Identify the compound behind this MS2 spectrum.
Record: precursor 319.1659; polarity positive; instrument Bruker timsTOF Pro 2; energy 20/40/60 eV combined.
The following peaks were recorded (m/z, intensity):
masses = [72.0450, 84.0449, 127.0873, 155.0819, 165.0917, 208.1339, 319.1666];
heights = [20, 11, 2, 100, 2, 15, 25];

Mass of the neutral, [M+H]+ basis: 319.1659 - 1.0073 = 318.1586 Da
Accurate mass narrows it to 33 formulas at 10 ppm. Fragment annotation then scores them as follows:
C10H22N8O2S -0.1 ppm, 100%
C14H23FN2O5 -1.5 ppm, 100%
C17H22N2O4 +2.1 ppm, 100%
C12H23ClN6O2 +4.8 ppm, 100%
Fragment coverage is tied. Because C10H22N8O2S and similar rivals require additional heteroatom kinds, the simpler C17H22N2O4 is chosen (+2.1 ppm; RDBE 8).
Proposed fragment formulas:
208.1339 C12H18NO2+, loss of C5H5NO2
155.0819 C7H11N2O2+, loss of C10H12O2
84.0449 C4H6NO+, loss of C13H17NO3
72.0450 C3H6NO+, loss of C14H17NO3
Fragment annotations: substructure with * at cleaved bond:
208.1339 *NCCOc1cccc2c1OC(C)(C)C2
155.0819 *CCNC(=O)C1CCC(=O)N1
84.0449 *C1CCC(=O)N1
Matched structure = N-{2-[(2,2-dimethyl-2,3-dihydro-1-benzofuran-7-yl)oxy]ethyl}-5-oxopyrrolidine-2-carboxamide, C17H22N2O4, CC1(C)Cc2cccc(OCCNC(=O)C3CCC(=O)N3)c2O1
